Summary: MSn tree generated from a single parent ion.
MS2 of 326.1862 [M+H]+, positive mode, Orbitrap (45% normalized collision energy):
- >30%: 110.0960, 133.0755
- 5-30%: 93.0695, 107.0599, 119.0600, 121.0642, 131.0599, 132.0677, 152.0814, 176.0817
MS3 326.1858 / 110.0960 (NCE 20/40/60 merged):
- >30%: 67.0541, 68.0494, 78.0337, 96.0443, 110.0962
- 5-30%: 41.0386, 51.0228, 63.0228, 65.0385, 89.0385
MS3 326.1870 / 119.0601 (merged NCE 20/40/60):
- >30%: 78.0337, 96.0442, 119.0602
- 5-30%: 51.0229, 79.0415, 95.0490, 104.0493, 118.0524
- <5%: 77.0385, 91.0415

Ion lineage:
C19H24N3O2+, minus C12H17NO2 gives C7H7N2+
Q: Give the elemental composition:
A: C19H23N3O2
Q: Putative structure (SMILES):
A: C(=O)(COc1ccc(C(C)C)cc1)NC1CN(c2ccccn2)C1
